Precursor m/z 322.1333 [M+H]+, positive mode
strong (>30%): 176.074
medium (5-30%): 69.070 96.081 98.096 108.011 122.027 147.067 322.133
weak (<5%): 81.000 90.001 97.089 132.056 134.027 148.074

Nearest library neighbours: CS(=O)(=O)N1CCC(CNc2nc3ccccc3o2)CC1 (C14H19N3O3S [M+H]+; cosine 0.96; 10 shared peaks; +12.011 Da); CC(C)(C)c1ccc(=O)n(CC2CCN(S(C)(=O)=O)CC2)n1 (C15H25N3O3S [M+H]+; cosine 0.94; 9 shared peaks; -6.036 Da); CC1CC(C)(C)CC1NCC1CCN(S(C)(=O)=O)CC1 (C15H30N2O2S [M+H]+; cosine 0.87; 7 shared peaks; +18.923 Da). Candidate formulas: C14H19N5O2S (+0.2 ppm), C15H25Cl2NO2 (-0.7 ppm), C14H16F5N3 (-1.3 ppm), C11H23ClF3N3S (+2.2 ppm), C13H23NO6S (+4.4 ppm); 23 CHNOPSFCl formulas within 5 ppm. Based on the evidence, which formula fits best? C14H19N5O2S. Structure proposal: CS(=O)(=O)N1CCC(CNc2ncnc3cnccc23)CC1. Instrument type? Orbitrap ID-X. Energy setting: NCE 45.
